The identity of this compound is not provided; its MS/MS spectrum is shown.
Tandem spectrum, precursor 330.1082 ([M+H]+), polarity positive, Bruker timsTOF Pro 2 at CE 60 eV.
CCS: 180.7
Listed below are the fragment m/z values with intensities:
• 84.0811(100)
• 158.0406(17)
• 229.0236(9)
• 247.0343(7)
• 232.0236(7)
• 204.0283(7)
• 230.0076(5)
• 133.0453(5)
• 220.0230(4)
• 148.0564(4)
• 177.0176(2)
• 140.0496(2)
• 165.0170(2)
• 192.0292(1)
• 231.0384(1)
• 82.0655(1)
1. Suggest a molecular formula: C17H16FN3OS
2. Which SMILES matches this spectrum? O=c1[nH]c(CN2CCCC2)nc2cc(-c3ccc(F)cc3)sc12
3. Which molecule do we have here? 6-(4-fluorophenyl)-2-[(pyrrolidin-1-yl)methyl]-3H,4H-thieno[3,2-d]pyrimidin-4-one
